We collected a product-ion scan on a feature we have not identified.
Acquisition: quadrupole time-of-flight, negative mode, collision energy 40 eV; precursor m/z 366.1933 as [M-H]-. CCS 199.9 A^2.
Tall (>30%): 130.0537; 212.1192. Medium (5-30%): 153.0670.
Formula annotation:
C20H25N5O2
Identify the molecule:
6-({2-[5-(oxan-4-yl)-1,3,4-oxadiazol-2-yl]piperidin-1-yl}methyl)-1H-indazole
Annotated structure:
c1cc2cn[nH]c2cc1CN1CCCCC1c1nnc(C2CCOCC2)o1
